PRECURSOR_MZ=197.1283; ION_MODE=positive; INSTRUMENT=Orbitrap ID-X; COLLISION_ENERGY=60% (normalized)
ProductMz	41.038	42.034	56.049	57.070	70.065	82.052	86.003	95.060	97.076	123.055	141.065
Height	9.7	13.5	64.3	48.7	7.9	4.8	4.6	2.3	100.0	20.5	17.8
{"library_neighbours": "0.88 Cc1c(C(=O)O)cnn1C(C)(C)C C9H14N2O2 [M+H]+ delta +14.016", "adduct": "[M+H]+", "neutral_mass": "196.1212", "formula": "C10H16N2O2", "smiles": "Cc1nn(C(C)(C)C)c(C)c1C(=O)O"}
